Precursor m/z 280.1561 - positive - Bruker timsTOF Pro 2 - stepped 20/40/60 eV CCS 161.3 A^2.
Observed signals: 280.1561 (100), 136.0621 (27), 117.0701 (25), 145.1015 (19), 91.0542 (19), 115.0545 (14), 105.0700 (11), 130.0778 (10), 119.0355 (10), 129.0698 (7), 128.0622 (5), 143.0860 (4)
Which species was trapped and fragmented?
[M+H]+
Formula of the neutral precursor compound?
C16H17N5
Annotated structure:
c1ccc2c(c1)CCC(CNc1ncnc3nc[nH]c13)C2
